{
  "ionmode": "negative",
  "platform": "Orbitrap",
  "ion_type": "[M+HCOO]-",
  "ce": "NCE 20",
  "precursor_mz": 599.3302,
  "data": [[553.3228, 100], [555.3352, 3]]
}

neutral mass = 554.3320
precursor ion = C34H45F2N2O5-
fragments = 553.3228 C33H43F2N2O3-
neutral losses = CH2O2 (formic acid from the adduct) to 553.3228
formula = C33H44F2N2O3
rdbe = 12
groups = amide, ketone, nitrile
smiles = CC1(C)CCC2(NC(=O)C(C)(F)F)CCC3(C)C(C(=O)C=C4C5(C)C=C(C#N)C(=O)C(C)(C)C5CCC43C)C2C1
name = Omaveloxolone
